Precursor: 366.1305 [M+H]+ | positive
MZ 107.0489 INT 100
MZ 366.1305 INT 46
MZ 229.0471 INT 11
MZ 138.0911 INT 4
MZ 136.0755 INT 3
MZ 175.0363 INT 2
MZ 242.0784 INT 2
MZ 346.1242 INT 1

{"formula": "C19H18F3NO3", "fragments": "229.0471 C11H8F3O2+, 138.0911 C8H12NO+, 107.0489 C7H7O+", "smiles": "CN(Cc1cccc(O)c1)C(=O)C1CC1c1ccccc1OC(F)(F)F", "instrument": "Orbitrap ID-X", "collision_energy": "NCE 20"}
